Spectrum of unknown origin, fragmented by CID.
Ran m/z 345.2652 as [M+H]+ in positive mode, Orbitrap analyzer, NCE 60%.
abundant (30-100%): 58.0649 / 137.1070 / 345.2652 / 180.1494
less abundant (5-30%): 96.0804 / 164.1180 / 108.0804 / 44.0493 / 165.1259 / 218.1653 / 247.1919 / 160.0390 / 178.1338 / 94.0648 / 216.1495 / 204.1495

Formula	C20H32N4O
Smiles	CC(C)(C)c1ccc(N2CC3CN(CC4CCCOC4)CC3C2)nn1
